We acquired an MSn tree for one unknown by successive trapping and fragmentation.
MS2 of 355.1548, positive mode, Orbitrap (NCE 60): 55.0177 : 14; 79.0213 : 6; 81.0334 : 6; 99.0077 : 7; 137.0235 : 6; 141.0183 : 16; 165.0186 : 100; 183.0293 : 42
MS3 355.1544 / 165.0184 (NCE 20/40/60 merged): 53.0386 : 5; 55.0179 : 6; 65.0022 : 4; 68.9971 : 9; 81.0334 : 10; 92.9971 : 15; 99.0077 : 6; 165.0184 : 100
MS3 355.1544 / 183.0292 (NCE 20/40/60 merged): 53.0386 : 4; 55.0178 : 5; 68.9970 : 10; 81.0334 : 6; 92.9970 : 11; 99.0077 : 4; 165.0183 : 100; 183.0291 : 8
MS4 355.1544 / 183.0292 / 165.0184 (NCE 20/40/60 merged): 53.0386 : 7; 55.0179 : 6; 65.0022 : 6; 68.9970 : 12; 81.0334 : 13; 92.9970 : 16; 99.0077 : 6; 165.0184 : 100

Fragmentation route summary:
C21H23O5+, minus C13H18O gives C8H5O4+
ADDUCT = [M+H]+
FORMULA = C21H22O5
CLASS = Flavonoids / Flavans
SMILES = COc1ccc(C2CC(=O)c3c(cc(O)c(CC=C(C)C)c3O)O2)cc1
